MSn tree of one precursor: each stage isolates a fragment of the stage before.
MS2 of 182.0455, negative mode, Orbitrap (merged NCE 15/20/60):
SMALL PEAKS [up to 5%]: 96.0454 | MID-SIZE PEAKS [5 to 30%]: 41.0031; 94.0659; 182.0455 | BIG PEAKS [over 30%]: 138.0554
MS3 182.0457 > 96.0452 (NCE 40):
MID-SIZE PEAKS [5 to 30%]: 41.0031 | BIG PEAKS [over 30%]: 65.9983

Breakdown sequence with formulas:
C8H8NO4- -(C3H2O3)-> C5H6NO-
- What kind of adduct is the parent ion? [M-H]-
- Formula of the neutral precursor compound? C8H9NO4
- Resolved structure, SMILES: Cc1cc(O)cc(=O)n1CC(=O)O
